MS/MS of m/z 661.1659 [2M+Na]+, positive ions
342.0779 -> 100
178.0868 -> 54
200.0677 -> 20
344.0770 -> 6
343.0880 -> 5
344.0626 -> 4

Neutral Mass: 319.0878
Formula: C16H17NO4S
Fragments: 342.0779 C16H17NNaO4S+; 200.0677 C10H11NNaO2+; 178.0868 C10H12NO2+
Smiles: COc1ccccc1C(=O)NCCS(=O)(=O)c1ccccc1
Instrument: Bruker timsTOF Pro 2
Collision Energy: 60 eV
Ccs: 252.3
